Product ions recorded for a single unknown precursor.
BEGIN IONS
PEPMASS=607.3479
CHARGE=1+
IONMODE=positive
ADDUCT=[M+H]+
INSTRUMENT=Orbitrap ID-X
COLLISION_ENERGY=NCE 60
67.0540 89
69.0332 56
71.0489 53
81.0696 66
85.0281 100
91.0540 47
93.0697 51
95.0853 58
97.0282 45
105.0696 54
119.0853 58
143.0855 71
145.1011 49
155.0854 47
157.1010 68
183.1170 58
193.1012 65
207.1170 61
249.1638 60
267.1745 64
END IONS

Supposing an [M+H]+ ion, M works out to 607.3479 - 1.0073 = 606.3406 Da.
Mass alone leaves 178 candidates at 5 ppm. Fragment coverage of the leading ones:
C36H53Cl2FO2 -0.1 ppm, 100%
C33H50O10 +0.4 ppm, 100%
C34H54O5S2 -1.1 ppm, 100%
Coverage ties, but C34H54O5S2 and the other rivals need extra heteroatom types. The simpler C33H50O10 is right (+0.4 ppm; RDBE 9).
Which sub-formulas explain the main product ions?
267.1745 C19H23O+, loss of C14H28O9
249.1638 C19H21+, loss of C14H30O10
207.1170 C16H15+, loss of C17H36O10
193.1012 C15H13+, loss of C18H38O10
157.1010 C12H13+, loss of C21H38O10
143.0855 C11H11+, loss of C22H40O10
85.0281 C4H5O2+, loss of C29H46O8
81.0696 C6H9+, loss of C27H42O10
67.0540 C5H7+, loss of C28H44O10
Fragment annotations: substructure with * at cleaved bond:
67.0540 *CCC(=C)C*
Assigned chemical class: Steroids and steroid derivatives / Steroidal glycosides
Most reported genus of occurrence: Helleborus
Here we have (1beta,3beta,9xi,11alpha,14xi)-1,3,11-Trihydroxyfurosta-5,20(22),25-trien-27-yl beta-D-glucopyranoside, C33H50O10, whose SMILES is C=C(CCC1=C(C)C2C(CC3C4CC=C5CC(O)CC(O)C5(C)C4C(O)CC32C)O1)COC1OC(CO)C(O)C(O)C1O.
